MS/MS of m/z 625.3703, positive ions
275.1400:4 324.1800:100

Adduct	[2M+Na]+
Formula	C16H23N5O
Fragments	324.1800 C16H23N5NaO+
Instrument	Bruker timsTOF Pro 2
Collision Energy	60 eV
Ccs	241.8
